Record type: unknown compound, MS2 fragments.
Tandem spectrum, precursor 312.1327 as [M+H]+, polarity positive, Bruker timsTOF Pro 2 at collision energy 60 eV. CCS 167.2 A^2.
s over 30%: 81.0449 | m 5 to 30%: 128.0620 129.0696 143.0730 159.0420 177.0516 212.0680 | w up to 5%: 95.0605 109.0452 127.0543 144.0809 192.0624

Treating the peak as [M+H]+ leaves a neutral of 312.1327 - 1.0073 = 311.1254 Da.
Accurate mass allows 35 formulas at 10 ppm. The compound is C15H16F3N3O (+2.8 ppm, 8 rings plus double bonds).
Sub-formulas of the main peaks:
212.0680 C11H9F3N+, loss of C4H8N2O
177.0516 C11H7F2+, loss of C4H10FN3O
143.0730 C10H9N+, loss of C5H8F3N2O
129.0696 C10H9+, loss of C5H8F3N3O
81.0449 C4H5N2+, loss of C11H12F3NO
Compound: 1-[(1H-pyrazol-3-yl)methyl]-5-[3-(trifluoromethyl)phenyl]pyrrolidin-3-ol. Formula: C15H16F3N3O. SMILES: OC1CC(c2cccc(C(F)(F)F)c2)N(Cc2cc[nH]n2)C1.
